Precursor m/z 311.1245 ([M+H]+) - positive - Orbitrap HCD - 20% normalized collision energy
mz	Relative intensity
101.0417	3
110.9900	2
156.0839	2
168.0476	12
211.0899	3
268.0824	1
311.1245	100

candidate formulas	C15H22N2OS2 (-0.4 ppm), C7H15F5N6O2 (-1.4 ppm), C15H14N6O2 (-1.9 ppm), C12H23O7P (-3.0 ppm), C13H23ClO6 (-3.5 ppm); 22 CHNOPSFCl formulas within 5 ppm
formula	C15H22N2OS2
smiles	C1CCN(C2CCSCC2)CCN1C(=O)c1cccs1
